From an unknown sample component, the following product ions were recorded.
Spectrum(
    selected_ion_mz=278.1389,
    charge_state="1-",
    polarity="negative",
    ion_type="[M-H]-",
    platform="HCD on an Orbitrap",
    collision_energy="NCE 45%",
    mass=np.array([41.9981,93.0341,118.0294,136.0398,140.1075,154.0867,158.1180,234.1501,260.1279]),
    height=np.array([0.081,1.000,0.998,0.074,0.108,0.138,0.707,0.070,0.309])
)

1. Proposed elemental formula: C15H21NO4
2. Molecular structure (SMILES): O=C(O)CCCCCCCNC(=O)c1ccccc1O
3. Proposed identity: Salcaprozic acid
